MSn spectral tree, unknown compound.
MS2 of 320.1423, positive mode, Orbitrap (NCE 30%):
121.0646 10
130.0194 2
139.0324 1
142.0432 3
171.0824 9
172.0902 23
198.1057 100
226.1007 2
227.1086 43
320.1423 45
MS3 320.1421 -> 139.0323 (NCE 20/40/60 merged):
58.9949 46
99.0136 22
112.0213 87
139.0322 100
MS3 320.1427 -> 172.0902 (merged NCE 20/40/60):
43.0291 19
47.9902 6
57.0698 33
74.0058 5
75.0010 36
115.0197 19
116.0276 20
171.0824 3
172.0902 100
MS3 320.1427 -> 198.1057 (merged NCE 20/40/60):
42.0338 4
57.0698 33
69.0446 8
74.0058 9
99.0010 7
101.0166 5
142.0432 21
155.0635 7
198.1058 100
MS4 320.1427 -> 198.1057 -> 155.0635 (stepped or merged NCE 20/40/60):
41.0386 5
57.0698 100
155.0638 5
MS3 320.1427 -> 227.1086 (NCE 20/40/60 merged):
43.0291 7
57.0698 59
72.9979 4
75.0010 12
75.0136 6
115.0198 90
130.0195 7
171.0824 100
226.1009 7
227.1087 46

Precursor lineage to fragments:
C16H22N3O2S+ -(C10H15NO2)-> C6H7N2S+
C16H22N3O2S+ -(C9H8O2)-> C7H14N3S+
C16H22N3O2S+ -(C7H6O2)-> C9H16N3S+ -(C2H5N)-> C7H11N2S+
C16H22N3O2S+ -(C6H5O)-> C10H17N3OS+
ADDUCT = [M+H]+
FORMULA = C16H21N3O2S
SMILES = CC(Oc1ccccc1)C(=O)Nc1nnc(CC(C)(C)C)s1
